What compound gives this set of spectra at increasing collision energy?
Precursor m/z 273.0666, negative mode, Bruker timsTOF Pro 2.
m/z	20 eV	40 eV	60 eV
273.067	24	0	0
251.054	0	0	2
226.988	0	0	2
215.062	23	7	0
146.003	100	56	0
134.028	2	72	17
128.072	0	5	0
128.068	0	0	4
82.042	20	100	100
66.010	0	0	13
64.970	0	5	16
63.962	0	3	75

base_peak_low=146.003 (C3H4N3O2S-); base_peak_high=82.042 (C3H4N3-)
adduct	[M-H]-
fragments	215.062 C7H11N4O2S-, 146.003 C3H4N3O2S-, 134.028 C4H8NO2S-, 82.042 C3H4N3-, 66.010 C2N3-, 64.970 HO2S-, 63.962 O2S-
formula	C9H14N4O4S
smiles	Cn1ncc(S(=O)(=O)N(CC(=O)O)CC2CC2)n1
